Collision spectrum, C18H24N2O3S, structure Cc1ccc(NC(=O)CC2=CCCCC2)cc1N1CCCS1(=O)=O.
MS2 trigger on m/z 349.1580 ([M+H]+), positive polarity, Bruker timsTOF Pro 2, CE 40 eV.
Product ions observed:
79.054:6[C6H7+] 81.070:15[C6H9+] 95.086:12[C7H11+] 97.101:9[C7H13+] 118.065:8[C8H8N+] 133.077:11[C8H9N2+] 135.092:29[C8H11N2+] 144.081:8[C10H10N+] 145.084:6 159.092:6[C10H11N2+] 161.072:100[C9H9N2O+] 161.108:9[C10H13N2+] 187.087:19[C11H11N2O+] 215.155:10[C14H19N2+] 227.085:19 307.148:12[C16H23N2O2S+]
Ion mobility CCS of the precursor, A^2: 184.4
